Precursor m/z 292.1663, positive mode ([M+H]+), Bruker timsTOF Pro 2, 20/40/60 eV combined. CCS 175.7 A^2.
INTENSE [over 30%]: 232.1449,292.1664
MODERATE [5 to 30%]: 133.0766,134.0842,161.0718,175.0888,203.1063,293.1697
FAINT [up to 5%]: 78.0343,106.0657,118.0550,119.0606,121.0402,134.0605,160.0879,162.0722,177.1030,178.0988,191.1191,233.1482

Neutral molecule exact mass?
291.1583
Precursor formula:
C15H22N3O3+
What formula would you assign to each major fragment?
232.1449 C13H18N3O+; 175.0888 C10H11N2O+; 161.0718 C9H9N2O+; 134.0842 C8H10N2+; 133.0766 C8H9N2+; 121.0402 C6H5N2O+; 119.0606 C7H7N2+; 118.0550 C7H6N2+
Peak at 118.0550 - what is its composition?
C7H6N2+
Which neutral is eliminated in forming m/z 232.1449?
C2H4O2
Which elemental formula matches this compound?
C15H21N3O3
What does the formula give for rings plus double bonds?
7
What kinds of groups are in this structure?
ester; amide; methoxy; aniline nitrogen; pyridine
SMILES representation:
CCC(C)(NC(=O)c1ccc(NC2CC2)nc1)C(=O)OC
